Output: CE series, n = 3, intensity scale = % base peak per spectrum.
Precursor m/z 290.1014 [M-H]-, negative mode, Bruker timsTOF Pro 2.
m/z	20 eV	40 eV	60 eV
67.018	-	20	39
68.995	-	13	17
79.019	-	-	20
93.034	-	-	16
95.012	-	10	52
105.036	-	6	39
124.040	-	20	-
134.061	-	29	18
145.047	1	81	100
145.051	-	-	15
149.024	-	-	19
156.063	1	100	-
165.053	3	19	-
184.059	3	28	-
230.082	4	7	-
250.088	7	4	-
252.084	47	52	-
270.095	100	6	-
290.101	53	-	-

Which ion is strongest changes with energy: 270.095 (C13H14F2NO3-) at the low end, 145.047 (C7H7F2O-) at the high end.
MS2 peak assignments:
270.095 C13H14F2NO3-, 252.084 C13H12F2NO2-, 184.059 C6H9F3NO2-, 165.053 C7H8F3O-, 156.063 C8H8F2N-, 149.024 C8H5O3-, 145.047 C7H7F2O-, 134.061 C8H8NO-
Q: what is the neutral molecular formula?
C13H16F3NO3
Resolved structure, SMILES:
FC(F)(F)C1CCCC(O)(CNC(=O)c2ccco2)C1
